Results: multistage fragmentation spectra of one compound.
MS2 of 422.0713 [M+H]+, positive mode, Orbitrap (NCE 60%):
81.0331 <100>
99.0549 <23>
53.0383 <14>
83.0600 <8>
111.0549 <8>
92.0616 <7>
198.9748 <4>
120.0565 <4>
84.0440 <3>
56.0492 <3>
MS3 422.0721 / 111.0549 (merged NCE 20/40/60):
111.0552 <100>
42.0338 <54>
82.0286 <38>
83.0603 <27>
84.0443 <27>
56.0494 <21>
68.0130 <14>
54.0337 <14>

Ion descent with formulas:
C18H21BrN3O4+, minus C13H14BrNO3 gives C5H7N2O+
1. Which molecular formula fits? C18H20BrN3O4
2. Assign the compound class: Benzenoids > Phenol ethers
3. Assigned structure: CC(CC(=O)NCc1ccco1)=NNC(=O)COc1ccc(C)cc1Br
